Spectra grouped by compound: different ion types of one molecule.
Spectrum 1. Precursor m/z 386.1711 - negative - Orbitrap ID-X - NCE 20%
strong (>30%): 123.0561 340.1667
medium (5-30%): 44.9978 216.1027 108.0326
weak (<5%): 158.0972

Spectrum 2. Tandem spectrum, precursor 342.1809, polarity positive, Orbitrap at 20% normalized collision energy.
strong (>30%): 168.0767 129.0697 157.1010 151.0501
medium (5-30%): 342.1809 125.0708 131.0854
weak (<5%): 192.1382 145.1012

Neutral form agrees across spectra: 341.1729 from 386.1711 as [M+HCOO]-, 341.1736 from 342.1809 as [M+H]+.
Question: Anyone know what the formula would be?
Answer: C19H23N3O3
Question: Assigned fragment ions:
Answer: from the [M+H]+ precursor, 168.0767 C7H10N3O2+, 157.1010 C12H13+, 151.0501 C7H7N2O2+, 129.0697 C10H9+, 125.0708 C6H9N2O+
Question: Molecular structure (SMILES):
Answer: COc1ccc(NC(=O)NC(CC2CCOC2)c2ccccc2)cn1
